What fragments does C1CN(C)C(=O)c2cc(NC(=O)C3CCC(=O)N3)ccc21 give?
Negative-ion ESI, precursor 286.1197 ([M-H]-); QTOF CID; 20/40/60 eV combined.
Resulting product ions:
(82.030,0.032) / (118.066,0.034) / (145.041,0.023) / (158.049,0.155) / (160.064,0.053) / (173.072,0.109) / (175.088,0.718) / (286.120,1.000)
CCS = 174.6
